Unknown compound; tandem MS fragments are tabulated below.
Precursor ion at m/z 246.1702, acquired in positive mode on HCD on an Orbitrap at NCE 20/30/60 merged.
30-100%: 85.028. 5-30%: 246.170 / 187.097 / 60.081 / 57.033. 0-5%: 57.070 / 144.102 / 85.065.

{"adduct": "[M]+", "formula": "C12H24NO4+", "class": "Fatty acid esters", "smiles": "C(CCC)C(=O)OC(CC(=O)O)C[N+](C)(C)C", "name": "Valerylcarnitine"}
